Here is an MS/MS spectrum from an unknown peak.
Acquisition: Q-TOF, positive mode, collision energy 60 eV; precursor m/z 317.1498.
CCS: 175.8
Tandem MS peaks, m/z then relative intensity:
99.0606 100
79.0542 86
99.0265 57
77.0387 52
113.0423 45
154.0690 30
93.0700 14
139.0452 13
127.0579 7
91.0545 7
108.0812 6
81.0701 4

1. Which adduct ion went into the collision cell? [M+H]+
2. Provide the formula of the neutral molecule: C15H22F2N2OS
3. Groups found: amide, thiazole
4. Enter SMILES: CC(C)(C)c1csc(CNC(=O)C2CCC(F)(F)CC2)n1
